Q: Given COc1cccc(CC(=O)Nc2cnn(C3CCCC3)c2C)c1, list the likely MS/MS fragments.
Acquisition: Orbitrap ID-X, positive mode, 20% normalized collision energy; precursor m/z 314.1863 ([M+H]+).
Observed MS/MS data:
strong (>30%): 246.124 [C13H16N3O2+] 314.186 [C18H24N3O2+]
medium (5-30%): 98.071 [C4H8N3+] 176.119 [C10H14N3+]
weak (<5%): 121.065 [C8H9O+]
